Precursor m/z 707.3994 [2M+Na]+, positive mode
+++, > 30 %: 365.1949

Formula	C19H26N4O2
Precursor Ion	C38H52N8NaO4+
Fragments	365.1949 C19H26N4NaO2+
Instrument	Bruker timsTOF Pro 2
Collision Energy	20 eV
Ccs	271.6
